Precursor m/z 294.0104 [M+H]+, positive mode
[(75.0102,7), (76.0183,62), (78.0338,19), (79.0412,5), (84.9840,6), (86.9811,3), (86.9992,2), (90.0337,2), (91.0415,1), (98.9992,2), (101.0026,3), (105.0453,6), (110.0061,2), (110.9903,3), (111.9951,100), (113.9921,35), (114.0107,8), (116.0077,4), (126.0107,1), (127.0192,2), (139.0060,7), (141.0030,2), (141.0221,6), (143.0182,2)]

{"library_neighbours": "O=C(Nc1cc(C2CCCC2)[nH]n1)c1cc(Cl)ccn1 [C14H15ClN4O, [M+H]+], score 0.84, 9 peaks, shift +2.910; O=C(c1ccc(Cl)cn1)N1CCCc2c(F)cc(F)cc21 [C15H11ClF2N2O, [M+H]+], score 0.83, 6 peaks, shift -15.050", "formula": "C12H8ClN3O2S", "fragments": "114.0107 C5H5ClN+; 111.9951 C5H3ClN+; 79.0412 C5H5N+; 78.0338 C5H4N+; 76.0183 C5H2N+; 75.0102 C5HN+", "rdbe": "10", "smiles": "O=c1oc(-c2cccs2)nn1Cc1ccc(Cl)cn1", "instrument": "Bruker timsTOF Pro 2", "collision_energy": "60 eV", "ccs": "162.4"}
